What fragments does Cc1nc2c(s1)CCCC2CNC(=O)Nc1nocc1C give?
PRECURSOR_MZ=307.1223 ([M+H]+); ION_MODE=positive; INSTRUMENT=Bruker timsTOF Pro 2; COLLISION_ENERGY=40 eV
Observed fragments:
69.0084:4[C2HN2O+] 81.0702:2 91.0544:10 97.0108:5[C5H5S+] 99.0555:3[C4H7N2O+] 108.0813:2 125.0388:45 132.0813:2 154.0692:12[C8H12NS+] 164.0531:3[C9H10NS+] 166.0694:100[C9H12NS+] 168.0653:5 183.0958:9[C9H15N2S+] 209.0750:30[C10H13N2OS+] 211.0719:2
